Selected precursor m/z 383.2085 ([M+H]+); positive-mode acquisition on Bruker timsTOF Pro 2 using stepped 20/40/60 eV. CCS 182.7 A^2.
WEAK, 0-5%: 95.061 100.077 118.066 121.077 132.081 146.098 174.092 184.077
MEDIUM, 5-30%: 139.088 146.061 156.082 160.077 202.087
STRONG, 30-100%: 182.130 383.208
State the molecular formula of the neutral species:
C21H26N4O3
Report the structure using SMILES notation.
Cc1cnn(CC2CN(C(=O)CCCc3ccc4c(c3)CC(=O)N4)CCO2)c1
